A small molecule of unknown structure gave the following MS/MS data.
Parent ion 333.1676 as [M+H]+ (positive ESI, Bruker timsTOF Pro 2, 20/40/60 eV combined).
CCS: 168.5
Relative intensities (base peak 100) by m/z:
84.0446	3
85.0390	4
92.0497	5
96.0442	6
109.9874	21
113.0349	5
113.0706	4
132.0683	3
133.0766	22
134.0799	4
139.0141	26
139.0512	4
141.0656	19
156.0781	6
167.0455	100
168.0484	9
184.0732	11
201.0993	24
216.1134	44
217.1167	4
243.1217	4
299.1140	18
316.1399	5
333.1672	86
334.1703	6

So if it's [M+H]+, the molecule itself is 333.1676 - 1.0073 = 332.1603 Da.
Formula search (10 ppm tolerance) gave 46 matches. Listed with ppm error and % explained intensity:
C10H23F3N6OS -0.9 ppm, 57%
C12H21FN6O4 -1.5 ppm, 68%
C15H20N6O3 +1.9 ppm, 70%
C13H25N4O4P -3.1 ppm, 72%
C12H24N6O3S -8.2 ppm, 56%
Candidate C15H20N6O3 preferred (+1.9 ppm, RDBE 9); candidates such as C13H25N4O4P achieve the same coverage only with more heteroatom kinds.
Annotated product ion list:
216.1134 C12H14N3O+, loss of C3H7N3O2
201.0993 C7H13N4O3+, loss of C8H8N2
167.0455 C7H7N2O3+, loss of C8H14N4
141.0656 C6H9N2O2+, loss of C9H12N4O
139.0141 C5H3N2O3+, loss of C10H18N4
133.0766 C8H9N2+, loss of C7H12N4O3
109.9874 C4NO3+, loss of C11H21N5
Output: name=2-({[3-(2-methyl-1H-1,3-benzodiazol-1-yl)propyl]carbamoyl}amino)propanediamide; formula=C15H20N6O3; smiles=C(CNC(=O)NC(C(N)=O)C(N)=O)Cn1c(C)nc2ccccc21
